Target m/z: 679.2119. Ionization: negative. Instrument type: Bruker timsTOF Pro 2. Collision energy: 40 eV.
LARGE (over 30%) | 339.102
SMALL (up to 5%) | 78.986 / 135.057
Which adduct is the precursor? [2M-H]-. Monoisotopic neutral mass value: 340.1093. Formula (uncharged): C15H20N2O5S. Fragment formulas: 339.102 C15H19N2O5S-, 135.057 C7H7N2O-, 78.986 CH3O2S-. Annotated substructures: carboxylic acid, amide, sulfone, pyridine. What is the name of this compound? 5-[(2-methanesulfonylcyclohexyl)(methyl)carbamoyl]pyridine-2-carboxylic acid. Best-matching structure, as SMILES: CN(C(=O)c1ccc(C(=O)O)nc1)C1CCCCC1S(C)(=O)=O.
